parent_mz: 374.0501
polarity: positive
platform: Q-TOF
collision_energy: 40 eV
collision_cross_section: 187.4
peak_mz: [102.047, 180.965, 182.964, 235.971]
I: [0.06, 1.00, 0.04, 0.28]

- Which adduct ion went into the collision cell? [M+H]+
- Anyone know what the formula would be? C17H16BrN3O2
- Give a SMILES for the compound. OC1CCc2cnn(Cc3ncc(-c4cccc(Br)c4)o3)c2C1
